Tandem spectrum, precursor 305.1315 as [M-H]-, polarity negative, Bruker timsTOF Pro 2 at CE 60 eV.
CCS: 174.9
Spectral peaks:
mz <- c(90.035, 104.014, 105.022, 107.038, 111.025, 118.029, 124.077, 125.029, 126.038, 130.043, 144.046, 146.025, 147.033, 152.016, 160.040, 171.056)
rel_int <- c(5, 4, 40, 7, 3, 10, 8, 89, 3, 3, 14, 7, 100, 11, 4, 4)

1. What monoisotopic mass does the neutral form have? 306.1380
2. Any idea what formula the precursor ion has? C16H18FN2O3-
3. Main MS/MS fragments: 144.046 C9H6NO-; 125.029 C6H4FNO-; 105.022 C6H3NO-
4. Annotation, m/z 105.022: C6H3NO-
5. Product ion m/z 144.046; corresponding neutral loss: C7H12FNO2
6. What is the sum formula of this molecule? C16H19FN2O3
7. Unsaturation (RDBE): 8
8. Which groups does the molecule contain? amide, phenol, benzene ring, aryl fluoride
9. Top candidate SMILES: CC(C)(C)c1cnc(CCC(=O)Nc2ccc(O)cc2F)o1
